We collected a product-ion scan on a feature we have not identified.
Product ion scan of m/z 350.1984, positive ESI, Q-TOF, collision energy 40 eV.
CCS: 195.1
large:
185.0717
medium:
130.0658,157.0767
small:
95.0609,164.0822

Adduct [M+H]+ -> M = 350.1984 - 1.0073 = 349.1911 Da
Note: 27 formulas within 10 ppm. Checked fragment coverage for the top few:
C17H24FN5O2 -0.8 ppm, 100%
C18H28N3O2P -2.3 ppm, 100%
C20H23N5O +2.5 ppm, 100%
C17H27N5OS -7.2 ppm, 100%
Result: C20H23N5O (+2.5 ppm, RDBE 12). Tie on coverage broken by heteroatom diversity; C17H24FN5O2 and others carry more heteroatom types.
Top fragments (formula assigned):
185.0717 C11H9N2O+, loss of C9H15N3
157.0767 C10H9N2+, loss of C10H15N3O
130.0658 C9H8N+, loss of C11H16N4O
Identified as Cc1cc(C(=O)N2CCC(c3c[nH]nc3C)CC2)ccc1-n1cccn1 (molecular formula C20H23N5O).
